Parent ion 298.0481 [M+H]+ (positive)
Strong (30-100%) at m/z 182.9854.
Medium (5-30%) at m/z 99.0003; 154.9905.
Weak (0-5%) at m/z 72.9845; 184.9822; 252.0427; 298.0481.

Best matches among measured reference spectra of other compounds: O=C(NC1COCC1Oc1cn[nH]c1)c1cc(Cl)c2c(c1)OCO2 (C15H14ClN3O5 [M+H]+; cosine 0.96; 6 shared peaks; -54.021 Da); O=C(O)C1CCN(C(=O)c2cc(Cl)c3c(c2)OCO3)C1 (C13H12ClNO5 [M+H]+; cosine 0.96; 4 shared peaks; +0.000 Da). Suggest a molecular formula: C13H12ClNO5. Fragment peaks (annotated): 182.9854 C8H4ClO3+, 154.9905 C7H4ClO2+, 99.0003 C5H4Cl+. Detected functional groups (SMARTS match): carboxylic acid, amide, benzene ring, pyrrolidine, aryl chloride. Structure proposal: c1(Cl)cc(C(=O)N2CCCC2C(=O)O)cc2c1OCO2. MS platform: Bruker timsTOF Pro 2. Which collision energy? 20/40/60 eV combined. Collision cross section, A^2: 163.6.
